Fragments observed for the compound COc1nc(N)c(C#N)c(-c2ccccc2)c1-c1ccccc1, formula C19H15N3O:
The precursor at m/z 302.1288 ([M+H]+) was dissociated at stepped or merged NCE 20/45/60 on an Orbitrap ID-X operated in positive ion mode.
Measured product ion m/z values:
Intense [>30%] at m/z 286.0975 [C18H12N3O+] 302.1287 [C19H16N3O+].
Moderate [5-30%] at m/z 242.0837 [C17H10N2+] 269.0708 [C18H9N2O+] 270.0786 [C18H10N2O+] 271.0866 [C18H11N2O+] 287.1055 [C18H13N3O+].
Faint [<5%] at m/z 216.0806 241.0761 [C17H9N2+] 243.0914 [C17H11N2+] 244.0755 [C17H10NO+] 253.0757 [C18H9N2+] 268.0867 [C18H10N3+].
